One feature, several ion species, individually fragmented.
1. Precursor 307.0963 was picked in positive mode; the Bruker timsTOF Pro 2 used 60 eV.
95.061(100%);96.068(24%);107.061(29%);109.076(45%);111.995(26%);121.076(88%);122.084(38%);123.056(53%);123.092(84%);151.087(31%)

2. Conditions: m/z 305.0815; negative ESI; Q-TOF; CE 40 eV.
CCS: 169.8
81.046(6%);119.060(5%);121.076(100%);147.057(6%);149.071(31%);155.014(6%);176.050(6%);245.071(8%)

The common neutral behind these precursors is 306.0890 from 307.0963 as [M+H]+; 306.0888 from 305.0815 as [M-H]-.
Which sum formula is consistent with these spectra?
C14H15ClN4O2
Which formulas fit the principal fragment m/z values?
from the [M-H]- precursor, 149.071 C8H9N2O-, 147.057 C8H7N2O-, 121.076 C7H9N2-, 119.060 C7H7N2-, 81.046 C4H5N2-
Compound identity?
3-chloro-N-[3-(4-methyl-1H-imidazol-2-yl)oxolan-3-yl]pyridine-4-carboxamide
2D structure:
Cc1c[nH]c(C2(NC(=O)c3ccncc3Cl)CCOC2)n1
